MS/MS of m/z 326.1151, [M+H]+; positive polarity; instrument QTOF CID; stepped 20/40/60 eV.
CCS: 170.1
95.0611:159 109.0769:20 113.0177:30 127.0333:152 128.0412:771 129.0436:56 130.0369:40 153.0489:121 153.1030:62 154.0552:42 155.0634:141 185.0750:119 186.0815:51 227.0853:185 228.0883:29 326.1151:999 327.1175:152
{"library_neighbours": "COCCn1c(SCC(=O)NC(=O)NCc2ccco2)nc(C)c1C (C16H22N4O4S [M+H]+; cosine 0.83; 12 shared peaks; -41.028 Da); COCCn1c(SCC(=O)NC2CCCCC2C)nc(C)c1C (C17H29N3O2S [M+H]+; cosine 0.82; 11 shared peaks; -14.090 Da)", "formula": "C12H18F3N3O2S", "precursor_ion": "C12H19F3N3O2S+", "fragments": "227.0853 C10H15N2O2S+, 155.0634 C7H11N2S+", "smiles": "COCCn1c(SCC(=O)NCC(F)(F)F)nc(C)c1C"}
